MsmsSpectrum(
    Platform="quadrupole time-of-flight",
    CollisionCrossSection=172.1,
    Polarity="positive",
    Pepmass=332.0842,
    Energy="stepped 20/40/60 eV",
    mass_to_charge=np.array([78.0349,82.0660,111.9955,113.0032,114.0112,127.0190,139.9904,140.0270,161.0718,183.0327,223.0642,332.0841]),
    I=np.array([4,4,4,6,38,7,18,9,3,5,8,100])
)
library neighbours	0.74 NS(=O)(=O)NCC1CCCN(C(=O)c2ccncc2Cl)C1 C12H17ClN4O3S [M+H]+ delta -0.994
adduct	[M+H]+
neutral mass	331.0757
formula	C13H18ClN3O3S
fragments	223.0642 C11H12ClN2O+, 183.0327 C8H8ClN2O+, 161.0718 C9H9N2O+, 139.9904 C6H3ClNO+, 114.0112 C5H5ClN+, 111.9955 C5H3ClN+, 82.0660 C5H8N+, 78.0349 C5H4N+
smiles	CCS(=O)(=O)NC1CCN(C(=O)c2ccncc2Cl)CC1
